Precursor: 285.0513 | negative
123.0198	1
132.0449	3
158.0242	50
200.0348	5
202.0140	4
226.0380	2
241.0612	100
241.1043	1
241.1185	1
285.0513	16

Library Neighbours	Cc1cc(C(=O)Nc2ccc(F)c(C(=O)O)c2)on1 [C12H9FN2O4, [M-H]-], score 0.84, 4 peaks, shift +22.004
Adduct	[M-H]-
Formula	C14H10N2O5
Smiles	c1(C(=O)Nc2ccc3oc(C(=O)O)cc3c2)cc(C)no1
Instrument	Orbitrap ID-X
Collision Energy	NCE 15%
